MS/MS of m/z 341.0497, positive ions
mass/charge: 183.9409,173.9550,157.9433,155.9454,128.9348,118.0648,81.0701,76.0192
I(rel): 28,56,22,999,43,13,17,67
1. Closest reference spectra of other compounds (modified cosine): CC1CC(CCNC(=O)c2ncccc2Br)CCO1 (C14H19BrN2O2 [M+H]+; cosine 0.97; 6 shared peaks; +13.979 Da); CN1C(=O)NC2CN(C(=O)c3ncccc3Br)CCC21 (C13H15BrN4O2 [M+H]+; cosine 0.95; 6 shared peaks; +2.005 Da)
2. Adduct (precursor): [M+H]+
3. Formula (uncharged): C14H17BrN2O3
4. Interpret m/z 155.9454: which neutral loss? C9H15NO3
5. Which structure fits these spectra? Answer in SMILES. O=C(O)CCC1CCCCN1C(=O)c1ccc(Br)cn1
6. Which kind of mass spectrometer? Bruker timsTOF Pro 2
7. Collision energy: 60 eV
8. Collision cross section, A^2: 166.3
